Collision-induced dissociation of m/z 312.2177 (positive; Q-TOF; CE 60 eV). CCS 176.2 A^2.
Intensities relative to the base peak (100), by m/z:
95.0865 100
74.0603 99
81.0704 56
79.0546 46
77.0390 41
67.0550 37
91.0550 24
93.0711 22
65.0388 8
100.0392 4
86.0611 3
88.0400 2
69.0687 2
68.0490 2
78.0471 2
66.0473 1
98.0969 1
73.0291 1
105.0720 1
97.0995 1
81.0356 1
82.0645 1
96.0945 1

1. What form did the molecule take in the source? [M+H]+
2. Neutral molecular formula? C17H29NO4
3. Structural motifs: amide; alcohol
4. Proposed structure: C1CCCC(C(O)C(=O)N2CCOC3(CCOCC3)CC2)C1
